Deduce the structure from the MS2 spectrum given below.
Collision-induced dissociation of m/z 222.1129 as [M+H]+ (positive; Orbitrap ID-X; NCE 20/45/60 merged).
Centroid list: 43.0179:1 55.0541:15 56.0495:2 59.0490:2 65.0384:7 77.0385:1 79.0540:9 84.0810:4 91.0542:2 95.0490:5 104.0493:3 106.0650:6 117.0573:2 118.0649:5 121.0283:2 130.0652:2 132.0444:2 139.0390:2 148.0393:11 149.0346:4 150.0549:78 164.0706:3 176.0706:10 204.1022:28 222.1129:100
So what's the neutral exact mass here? 221.1052. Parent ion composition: C12H16NO3+. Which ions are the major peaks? 204.1022 C12H14NO2+, 176.0706 C10H10NO2+, 150.0549 C8H8NO2+, 148.0393 C8H6NO2+, 106.0650 C7H8N+, 79.0540 C6H7+, 65.0384 C5H5+, 55.0541 C4H7+. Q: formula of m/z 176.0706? C10H10NO2+. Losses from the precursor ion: H2O (water) to 204.1022. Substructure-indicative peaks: 84.0810 = tetrahydropyridinium (piperidine type). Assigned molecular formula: C12H15NO3. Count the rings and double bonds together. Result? 6. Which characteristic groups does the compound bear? carboxylic acid, alcohol, aniline nitrogen, benzene ring, piperidine. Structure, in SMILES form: O=C(O)c1ccc(N2CCC(O)CC2)cc1.
